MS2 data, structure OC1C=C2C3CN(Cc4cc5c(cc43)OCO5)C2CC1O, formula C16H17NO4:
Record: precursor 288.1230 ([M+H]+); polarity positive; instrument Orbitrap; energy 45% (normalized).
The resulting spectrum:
**+++ >30%** 135.0440 [C8H7O2+], 147.0441 [C9H7O2+], 183.0806 [C13H11O+], 185.0598 [C12H9O2+], 199.0755 [C13H11O2+], 211.0756 [C14H11O2+], 213.0911 [C14H13O2+], 223.0757 [C15H11O2+], 241.0862 [C15H13O3+], 270.1130 [C16H16NO3+], 288.1236 [C16H18NO4+]
**++ 5-30%** 162.0550 [C9H8NO2+], 165.0699 [C13H9+], 167.0857 [C13H11+], 174.0550 [C10H8NO2+], 193.0649 [C14H9O+], 195.0806 [C14H11O+], 226.0865 [C14H12NO2+], 244.0970 [C14H14NO3+], 252.1020 [C16H14NO2+]
